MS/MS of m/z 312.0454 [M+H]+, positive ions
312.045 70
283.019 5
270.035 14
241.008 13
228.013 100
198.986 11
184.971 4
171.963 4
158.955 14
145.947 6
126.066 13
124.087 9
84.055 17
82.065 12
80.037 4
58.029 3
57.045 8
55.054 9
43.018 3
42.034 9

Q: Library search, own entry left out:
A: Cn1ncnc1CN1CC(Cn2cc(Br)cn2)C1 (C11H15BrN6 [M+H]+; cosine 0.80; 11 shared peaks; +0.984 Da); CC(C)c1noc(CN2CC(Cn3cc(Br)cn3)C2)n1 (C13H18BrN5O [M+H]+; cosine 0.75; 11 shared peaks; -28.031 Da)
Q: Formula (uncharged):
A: C11H14BrN5O
Q: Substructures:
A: tertiary amine, pyrazole, aryl bromide
Q: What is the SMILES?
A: Cc1nc(CN2CC(Cn3cc(Br)cn3)C2)no1
Q: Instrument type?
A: Orbitrap ID-X, MSn scans merged into one pseudo-MS2
Q: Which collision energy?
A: merged NCE 20/30/40/60
